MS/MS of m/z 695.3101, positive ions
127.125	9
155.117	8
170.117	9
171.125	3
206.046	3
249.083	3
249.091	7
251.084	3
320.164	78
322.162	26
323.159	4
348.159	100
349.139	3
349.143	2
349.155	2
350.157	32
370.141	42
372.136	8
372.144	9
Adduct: [2M+H]+
Neutral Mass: 347.1513
Formula: C17H22ClN5O
Smiles: n1nc(-c2ccc(Cl)cc2)n(C)c1CN1CCCNC(=O)C1CC
Instrument: Bruker timsTOF Pro 2
Collision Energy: 40 eV
Ccs: 257.8
